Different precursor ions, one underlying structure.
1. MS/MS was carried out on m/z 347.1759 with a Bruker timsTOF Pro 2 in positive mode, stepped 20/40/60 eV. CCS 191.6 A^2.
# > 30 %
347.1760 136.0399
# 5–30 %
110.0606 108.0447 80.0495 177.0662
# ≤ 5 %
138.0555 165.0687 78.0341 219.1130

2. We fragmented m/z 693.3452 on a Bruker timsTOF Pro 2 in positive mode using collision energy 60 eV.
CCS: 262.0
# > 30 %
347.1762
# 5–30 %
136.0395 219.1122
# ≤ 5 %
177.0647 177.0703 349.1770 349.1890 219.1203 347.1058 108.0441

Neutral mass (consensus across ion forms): 346.1686 from 347.1759 as [M+H]+; 346.1690 from 693.3452 as [2M+H]+
FORMULA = C22H22N2O2
FRAGMENTS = from the [2M+H]+ precursor, 347.1762 C22H23N2O2+, 219.1122 C12H15N2O2+, 177.0647 C9H9N2O2+, 136.0395 C7H6NO2+
SMILES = Cn1ccc(C(=O)N2CCC(c3cccc4ccccc34)CC2)cc1=O
